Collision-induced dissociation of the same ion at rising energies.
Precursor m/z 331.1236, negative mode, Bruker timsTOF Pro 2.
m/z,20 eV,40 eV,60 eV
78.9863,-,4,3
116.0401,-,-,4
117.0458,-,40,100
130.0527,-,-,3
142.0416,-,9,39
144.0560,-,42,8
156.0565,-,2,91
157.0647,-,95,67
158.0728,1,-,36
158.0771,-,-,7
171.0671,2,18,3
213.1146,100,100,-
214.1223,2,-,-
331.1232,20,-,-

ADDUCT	[M-H]-
FORMULA	C16H20N4O2S
SMILES	C=CCN(Cc1nc(N)c2ccccc2n1)C1CCS(=O)(=O)C1
